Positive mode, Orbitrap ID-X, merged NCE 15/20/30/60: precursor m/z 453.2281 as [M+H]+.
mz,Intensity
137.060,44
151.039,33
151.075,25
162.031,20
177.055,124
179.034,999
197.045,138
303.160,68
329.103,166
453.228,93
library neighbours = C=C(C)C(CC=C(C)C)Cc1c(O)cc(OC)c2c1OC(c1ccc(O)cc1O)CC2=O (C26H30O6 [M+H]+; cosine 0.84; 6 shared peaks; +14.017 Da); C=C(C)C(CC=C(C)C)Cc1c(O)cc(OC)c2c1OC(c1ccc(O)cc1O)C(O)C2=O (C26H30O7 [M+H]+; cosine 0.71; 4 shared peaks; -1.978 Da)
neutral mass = 452.2199
candidate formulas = C27H32O6 (+2.1 ppm), C15H27F3N10O3 (-2.5 ppm), C21H33FN6S2 (+3.6 ppm); 76 CHNOPSFCl formulas within 5 ppm
formula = C27H32O6
precursor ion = C27H33O6+
fragments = 329.103 C18H17O6+, 179.034 C9H7O4+, 177.055 C10H9O3+
class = Phenylpropanoids and polyketides > Flavonoids > Flavans
smiles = C(CC=C(C)C)(Cc1c(O)cc(OC)c2c1OC(c1ccc(O)cc1OC)CC2=O)C(=C)C
name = (2S)-2'-methoxykurarinone
main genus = Sophora
